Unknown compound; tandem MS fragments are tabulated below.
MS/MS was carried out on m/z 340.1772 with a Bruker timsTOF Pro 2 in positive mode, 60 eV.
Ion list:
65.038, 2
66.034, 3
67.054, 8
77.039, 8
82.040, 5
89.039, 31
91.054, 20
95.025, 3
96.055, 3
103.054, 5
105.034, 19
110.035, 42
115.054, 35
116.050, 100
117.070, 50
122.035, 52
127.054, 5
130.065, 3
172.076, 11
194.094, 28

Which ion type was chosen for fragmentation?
[M+H]+
Neutral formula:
C18H21N5O2
What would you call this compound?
1-[(4-cyanophenyl)methyl]-1-methyl-3-{1-[(oxolan-3-yl)methyl]-1H-pyrazol-5-yl}urea
Compound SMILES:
CN(Cc1ccc(C#N)cc1)C(=O)Nc1ccnn1CC1CCOC1
